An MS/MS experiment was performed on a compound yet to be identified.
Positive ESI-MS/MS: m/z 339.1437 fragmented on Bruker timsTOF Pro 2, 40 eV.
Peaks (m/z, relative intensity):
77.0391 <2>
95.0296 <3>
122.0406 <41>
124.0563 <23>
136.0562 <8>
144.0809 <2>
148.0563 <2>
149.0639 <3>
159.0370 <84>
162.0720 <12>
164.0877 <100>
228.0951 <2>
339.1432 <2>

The [M+H]+ assignment implies a neutral mass of 339.1437 - 1.0073 = 338.1364 Da.
formula_candidates=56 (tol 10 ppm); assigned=C16H17F3N4O; error=+2.9 ppm; rdbe=9
Fragment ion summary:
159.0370 C6H5F2N2O+, loss of C10H13FN2
136.0562 C8H7FN+, loss of C8H11F2N3O
122.0406 C7H5FN+, loss of C9H13F2N3O
Here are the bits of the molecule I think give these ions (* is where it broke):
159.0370 *C(=O)c1cc(C(F)F)n(C)n1
Structure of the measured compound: 5-(difluoromethyl)-N-[1-(2-fluorophenyl)pyrrolidin-3-yl]-1-methyl-1H-pyrazole-3-carboxamide, C16H17F3N4O, Cn1nc(C(=O)NC2CCN(c3ccccc3F)C2)cc1C(F)F.
